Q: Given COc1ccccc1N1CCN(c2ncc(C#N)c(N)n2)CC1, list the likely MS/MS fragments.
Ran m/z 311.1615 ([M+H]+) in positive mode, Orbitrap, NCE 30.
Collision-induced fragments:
large, 30-100%: m/z 162.0773
medium, 5-30%: m/z 150.0912; 188.0930; 311.1614
